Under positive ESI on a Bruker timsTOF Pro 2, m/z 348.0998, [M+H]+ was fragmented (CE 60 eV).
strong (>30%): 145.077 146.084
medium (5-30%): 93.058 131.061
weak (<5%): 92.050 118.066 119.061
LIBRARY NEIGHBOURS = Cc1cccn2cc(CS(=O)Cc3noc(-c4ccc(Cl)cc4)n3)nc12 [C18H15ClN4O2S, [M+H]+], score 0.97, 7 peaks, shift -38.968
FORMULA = C14H16F3N3O2S
FRAGMENTS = 146.084 C9H10N2+, 145.077 C9H9N2+, 118.066 C5H9FNO+
SMILES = Cc1cccc2nc(CS(=O)C(C)C(=O)NCC(F)(F)F)cn12
